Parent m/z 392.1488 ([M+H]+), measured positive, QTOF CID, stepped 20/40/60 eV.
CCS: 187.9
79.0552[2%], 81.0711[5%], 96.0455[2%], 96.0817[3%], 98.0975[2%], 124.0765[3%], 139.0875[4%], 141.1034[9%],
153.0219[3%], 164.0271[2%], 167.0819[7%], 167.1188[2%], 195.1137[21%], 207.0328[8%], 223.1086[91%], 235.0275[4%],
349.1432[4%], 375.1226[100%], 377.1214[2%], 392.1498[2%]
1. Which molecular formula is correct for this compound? C18H22ClN5O3
2. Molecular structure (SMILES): NC(=O)NCC1CCCN(C(=O)CCc2nc(-c3ccc(Cl)cc3)no2)C1
3. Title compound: [(1-{3-[3-(4-chlorophenyl)-1,2,4-oxadiazol-5-yl]propanoyl}piperidin-3-yl)methyl]urea
